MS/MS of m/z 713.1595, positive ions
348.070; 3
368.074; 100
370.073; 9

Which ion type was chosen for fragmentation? [2M+Na]+. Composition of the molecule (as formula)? C15H17F2NO4S. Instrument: Bruker timsTOF Pro 2. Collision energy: stepped 20/40/60 eV. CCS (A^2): 240.9.
